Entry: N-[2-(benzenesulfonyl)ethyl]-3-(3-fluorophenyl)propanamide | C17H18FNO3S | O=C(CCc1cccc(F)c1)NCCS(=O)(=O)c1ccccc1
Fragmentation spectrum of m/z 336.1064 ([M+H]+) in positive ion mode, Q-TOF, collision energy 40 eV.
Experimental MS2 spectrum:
(77.0387, 21) | (103.0545, 36) | (109.0450, 9) | (123.0610, 100) | (141.0012, 35) | (157.0327, 3) | (169.0328, 10) | (186.0592, 59) | (188.0554, 3) | (194.0976, 3)
Ion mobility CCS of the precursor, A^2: 171.7
